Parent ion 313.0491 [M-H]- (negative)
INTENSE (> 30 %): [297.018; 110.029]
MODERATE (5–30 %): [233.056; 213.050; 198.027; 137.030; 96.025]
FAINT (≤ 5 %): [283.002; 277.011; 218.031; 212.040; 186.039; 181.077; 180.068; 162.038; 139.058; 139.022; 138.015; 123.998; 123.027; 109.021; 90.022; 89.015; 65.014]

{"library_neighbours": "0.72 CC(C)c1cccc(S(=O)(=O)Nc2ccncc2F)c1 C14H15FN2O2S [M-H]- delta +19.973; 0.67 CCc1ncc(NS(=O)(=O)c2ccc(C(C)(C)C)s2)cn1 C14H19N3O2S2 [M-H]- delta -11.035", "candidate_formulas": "C12H15Cl2F3N2 (-0.2 ppm), C13H15FN2O2S2 (+1.5 ppm), C10H8F2N6O4 (-3.6 ppm), C12H14ClF3O4 (+9.9 ppm); 78 CHNOPSFCl formulas within 10 ppm", "formula": "C13H15FN2O2S2", "smiles": "CC(C)(C)c1ccc(S(=O)(=O)Nc2ccncc2F)s1", "name": "5-tert-butyl-N-(3-fluoropyridin-4-yl)thiophene-2-sulfonamide", "instrument": "Bruker timsTOF Pro 2", "collision_energy": "60 eV", "ccs": "171.3"}
